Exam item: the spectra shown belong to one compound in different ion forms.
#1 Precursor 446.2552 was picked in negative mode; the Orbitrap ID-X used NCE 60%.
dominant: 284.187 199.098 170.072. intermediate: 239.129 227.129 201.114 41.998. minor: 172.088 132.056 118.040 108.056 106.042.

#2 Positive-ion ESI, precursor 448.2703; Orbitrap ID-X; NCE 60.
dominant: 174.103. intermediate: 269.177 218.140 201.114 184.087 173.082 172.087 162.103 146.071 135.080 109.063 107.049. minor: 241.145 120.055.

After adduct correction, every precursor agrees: 447.2625 from 446.2552 as [M-H]-; 447.2630 from 448.2703 as [M+H]+.
{"formula": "C26H33N5O2", "fragments": "from the [M-H]- precursor, 284.187 C16H22N5-, 239.129 C14H15N4-, 227.129 C13H15N4-, 199.098 C11H11N4-, 170.072 C10H8N3-", "smiles": "CCOc1ccc(CC(=O)N2CCC3(CC2)Nc2cccnc2N=C3NC2CCCC2)cc1", "name": "1-[3'-(CYCLOPENTYLAMINO)-1'H-SPIRO[PIPERIDINE-4,2'-PYRIDO[2,3-B]PYRAZIN]-1-YL]-2-(4-ETHOXYPHENYL)ETHAN-1-ONE"}
